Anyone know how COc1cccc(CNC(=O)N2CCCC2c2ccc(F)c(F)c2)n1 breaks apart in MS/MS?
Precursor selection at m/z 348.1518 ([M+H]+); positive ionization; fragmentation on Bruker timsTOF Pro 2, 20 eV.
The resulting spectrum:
Mz:122.0604; i:8; ion:C7H8NO+,
Mz:165.0665; i:100; ion:C8H9N2O2+,
Mz:167.0672; i:4; ion:C10H9F2+,
Mz:184.0935; i:21; ion:C10H12F2N+,
Mz:210.0733; i:2; ion:C11H10F2NO+,
Mz:348.1523; i:7; ion:C18H20F2N3O2+
Ion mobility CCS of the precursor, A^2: 177.5
